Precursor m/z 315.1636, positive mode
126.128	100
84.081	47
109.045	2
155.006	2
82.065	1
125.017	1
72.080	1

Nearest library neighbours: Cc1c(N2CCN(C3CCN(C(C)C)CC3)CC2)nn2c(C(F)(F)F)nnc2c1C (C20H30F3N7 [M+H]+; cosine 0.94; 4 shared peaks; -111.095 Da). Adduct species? [M+H]+. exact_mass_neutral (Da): 314.1561. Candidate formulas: C16H24ClFN2O (+0.7 ppm), C14H29ClFO2P (-4.6 ppm), C11H27ClN4O2S (+6.4 ppm), C9H18F4N8 (-8.7 ppm); 31 CHNOPSFCl formulas within 10 ppm. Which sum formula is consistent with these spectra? C16H24ClFN2O. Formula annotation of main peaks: 126.128 C8H16N+; 84.081 C5H10N+. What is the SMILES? CC(C)N1CCC(NC(CO)c2ccc(Cl)c(F)c2)CC1. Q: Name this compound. 2-(4-chloro-3-fluorophenyl)-2-{[1-(propan-2-yl)piperidin-4-yl]amino}ethan-1-ol. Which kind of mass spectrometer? Bruker timsTOF Pro 2. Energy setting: 40 eV. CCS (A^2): 171.6.
